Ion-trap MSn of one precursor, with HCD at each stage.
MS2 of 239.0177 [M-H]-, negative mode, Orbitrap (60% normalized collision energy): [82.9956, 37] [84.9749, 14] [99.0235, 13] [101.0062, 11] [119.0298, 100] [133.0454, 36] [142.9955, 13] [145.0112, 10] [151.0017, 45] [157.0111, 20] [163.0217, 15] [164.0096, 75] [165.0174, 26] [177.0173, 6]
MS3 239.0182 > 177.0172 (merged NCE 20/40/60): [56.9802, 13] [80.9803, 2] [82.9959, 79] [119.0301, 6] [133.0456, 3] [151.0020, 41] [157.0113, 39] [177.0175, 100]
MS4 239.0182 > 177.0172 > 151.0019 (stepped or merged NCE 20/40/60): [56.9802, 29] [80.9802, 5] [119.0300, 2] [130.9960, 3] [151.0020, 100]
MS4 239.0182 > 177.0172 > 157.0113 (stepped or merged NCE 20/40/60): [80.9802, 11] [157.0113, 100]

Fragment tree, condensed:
C11H8FO3S- -(CH2O3)-> C10H6FS- -(C2H2)-> C8H4FS-
C11H8FO3S- -(CH2O3)-> C10H6FS- -(FH)-> C10H5S-
{"formula": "C11H9FO3S", "name": "4-fluoro-3-(methoxymethyl)-1-benzothiophene-2-carboxylic acid", "smiles": "COCc1c(C(=O)O)sc2cccc(F)c12"}
